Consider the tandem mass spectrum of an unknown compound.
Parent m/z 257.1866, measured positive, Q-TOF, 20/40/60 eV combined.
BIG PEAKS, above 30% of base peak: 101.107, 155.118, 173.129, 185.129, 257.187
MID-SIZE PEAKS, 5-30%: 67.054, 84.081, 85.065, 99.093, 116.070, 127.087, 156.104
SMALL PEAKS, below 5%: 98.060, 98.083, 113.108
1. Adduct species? [M+H]+
2. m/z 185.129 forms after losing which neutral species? C4H8O
3. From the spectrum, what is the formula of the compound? C13H24N2O3
4. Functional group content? amide; secondary amine; piperazine
5. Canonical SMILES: CC1CNCCN1C(=O)CCOC1CCOCC1
